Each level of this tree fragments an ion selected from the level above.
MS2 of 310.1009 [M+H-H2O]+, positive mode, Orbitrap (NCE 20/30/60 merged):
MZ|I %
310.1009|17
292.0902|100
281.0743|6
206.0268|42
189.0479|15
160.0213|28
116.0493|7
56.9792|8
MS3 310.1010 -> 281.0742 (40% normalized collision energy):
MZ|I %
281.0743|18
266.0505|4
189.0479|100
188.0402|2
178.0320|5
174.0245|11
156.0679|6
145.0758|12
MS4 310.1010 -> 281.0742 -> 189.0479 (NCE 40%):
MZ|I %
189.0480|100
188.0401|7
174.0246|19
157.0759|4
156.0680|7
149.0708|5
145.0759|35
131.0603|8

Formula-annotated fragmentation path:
C17H16N3OS+ -(CH3N)-> C16H13N2OS+ -(C6H4O)-> C10H9N2S+
Determine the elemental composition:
C17H17N3O2S
Annotated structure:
Cn1cccc1C(O)CNC(=O)c1csc(-c2ccccc2)n1
